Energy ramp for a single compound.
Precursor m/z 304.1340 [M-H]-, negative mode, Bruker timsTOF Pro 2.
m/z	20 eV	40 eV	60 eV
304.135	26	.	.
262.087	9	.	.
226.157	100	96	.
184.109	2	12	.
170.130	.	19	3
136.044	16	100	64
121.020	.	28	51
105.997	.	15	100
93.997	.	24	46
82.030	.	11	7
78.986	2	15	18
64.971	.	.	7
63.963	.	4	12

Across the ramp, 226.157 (C11H20N3O2-) is the base peak at the low end and 105.997 (C2H4NO2S-) at the high end.
- What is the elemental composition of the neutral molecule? C12H23N3O4S
- Canonical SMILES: N(CCCN(C(C)C)S(C)(=O)=O)C(=O)C1CCC(=O)N1
- What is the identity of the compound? 5-oxo-N-{3-[N-(propan-2-yl)methanesulfonamido]propyl}pyrrolidine-2-carboxamide
